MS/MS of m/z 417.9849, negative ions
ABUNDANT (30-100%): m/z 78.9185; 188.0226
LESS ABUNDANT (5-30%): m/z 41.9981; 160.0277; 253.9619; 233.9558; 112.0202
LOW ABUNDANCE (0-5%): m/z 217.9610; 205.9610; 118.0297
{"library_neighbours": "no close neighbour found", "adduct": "[M-H]-", "neutral_mass": "418.9917", "formula": "C17H11BrFN3O4", "fragments": "253.9619 C10H6BrFNO-; 233.9558 C10H5BrNO-; 188.0226 C9H4N2O3-; 160.0277 C8H4N2O2-; 78.9185 Br-; 41.9981 CNO-", "diagnostic_ions": "78.9185 = bromide; 41.9981 = cyanate", "class": "Benzenoids > Benzene and substituted derivatives > Halobenzenes", "groups": "imide, benzene ring, aryl fluoride, aryl bromide", "smiles": "c12cccn1C1(CC(=O)NC1=O)C(=O)N(Cc1ccc(Br)cc1F)C2=O", "name": "Ranirestat", "instrument": "Orbitrap ID-X", "collision_energy": "NCE 60"}
